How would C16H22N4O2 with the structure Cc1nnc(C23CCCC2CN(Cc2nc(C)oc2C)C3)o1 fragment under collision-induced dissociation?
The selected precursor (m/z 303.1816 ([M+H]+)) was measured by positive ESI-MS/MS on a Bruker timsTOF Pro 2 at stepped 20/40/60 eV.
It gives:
| peak | Mass | INTENSITY % | assignment |
| ----- | ----- | ----- | ----- |
| 1 | 69.0341 | 4 |  |
| 2 | 110.0607 | 88 | C6H8NO+ |
| 3 | 151.0873 | 4 | C8H11N2O+ |
| 4 | 165.1034 | 6 | C9H13N2O+ |
| 5 | 192.1141 | 3 | C10H14N3O+ |
| 6 | 194.1300 | 79 | C10H16N3O+ |
| 7 | 303.1823 | 100 | C16H23N4O2+ |
Ion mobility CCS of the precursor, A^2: 170.3
